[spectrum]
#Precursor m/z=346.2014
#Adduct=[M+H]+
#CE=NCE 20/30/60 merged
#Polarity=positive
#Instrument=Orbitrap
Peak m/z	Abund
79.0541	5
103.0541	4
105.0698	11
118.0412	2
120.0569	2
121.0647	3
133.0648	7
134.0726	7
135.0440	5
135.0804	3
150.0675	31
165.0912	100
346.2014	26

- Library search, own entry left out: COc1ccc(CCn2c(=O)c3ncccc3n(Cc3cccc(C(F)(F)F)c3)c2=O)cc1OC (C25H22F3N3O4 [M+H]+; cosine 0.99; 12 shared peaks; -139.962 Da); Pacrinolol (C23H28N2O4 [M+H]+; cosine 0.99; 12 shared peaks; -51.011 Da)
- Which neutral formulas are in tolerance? C11H29FN5O4P (0.0 ppm), C20H27NO4 (+0.3 ppm), C18H29F2NOS (+1.0 ppm), C14H28N5O3P (+3.3 ppm), C10H28FN7O3S (-5.0 ppm); 16 CHNOPSFCl formulas within 5 ppm
- What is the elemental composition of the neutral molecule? C20H27NO4
- Precursor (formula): C20H28NO4+
- Which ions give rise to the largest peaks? 165.0912 C10H13O2+, 150.0675 C9H10O2+, 105.0698 C8H9+
- Based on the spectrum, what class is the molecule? Benzenoids > Benzene and substituted derivatives > Methoxybenzenes
- Can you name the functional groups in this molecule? alcohol, methoxy, secondary amine, benzene ring
- Best-matching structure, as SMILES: c1(C)cccc(OCC(O)CNCCc2ccc(OC)c(OC)c2)c1
- Proposed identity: Bevantolol
